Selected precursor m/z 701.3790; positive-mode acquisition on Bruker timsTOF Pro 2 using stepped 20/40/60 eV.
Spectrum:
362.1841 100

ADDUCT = [2M+Na]+
FORMULA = C20H25N3O2
FRAGMENTS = 362.1841 C20H25N3NaO2+
